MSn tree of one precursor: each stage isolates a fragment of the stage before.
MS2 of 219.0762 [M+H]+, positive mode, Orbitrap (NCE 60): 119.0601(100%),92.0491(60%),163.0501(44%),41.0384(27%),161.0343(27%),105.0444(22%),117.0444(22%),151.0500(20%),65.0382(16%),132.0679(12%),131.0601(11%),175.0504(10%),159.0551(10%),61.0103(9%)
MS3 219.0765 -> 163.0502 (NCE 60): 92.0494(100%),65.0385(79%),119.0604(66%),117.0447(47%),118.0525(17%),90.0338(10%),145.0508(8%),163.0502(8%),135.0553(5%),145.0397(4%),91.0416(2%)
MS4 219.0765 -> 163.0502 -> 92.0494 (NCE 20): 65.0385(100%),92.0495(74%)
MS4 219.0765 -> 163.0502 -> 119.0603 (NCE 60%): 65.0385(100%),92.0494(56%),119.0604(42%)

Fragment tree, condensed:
C11H11N2O3+ -(C3H4O)-> C8H7N2O2+ -(CO2)-> C7H7N2+
Formula	C11H10N2O3
Smiles	O=C(O)c1ccc2[nH]c(=O)n(C3CC3)c2c1
